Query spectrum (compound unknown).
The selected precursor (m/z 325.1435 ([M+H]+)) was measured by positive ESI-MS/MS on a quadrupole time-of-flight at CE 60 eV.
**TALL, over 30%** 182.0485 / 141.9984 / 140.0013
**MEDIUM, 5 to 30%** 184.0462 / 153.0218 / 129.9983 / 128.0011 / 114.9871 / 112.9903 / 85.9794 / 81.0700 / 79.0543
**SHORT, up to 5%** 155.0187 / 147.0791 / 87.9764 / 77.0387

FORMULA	C15H21ClN4O2
GROUPS	amide, aniline nitrogen, pyrrolidine, pyrimidine, aryl chloride
SMILES	O=C(NCCC1CCCO1)c1nc(N2CCCC2)ncc1Cl
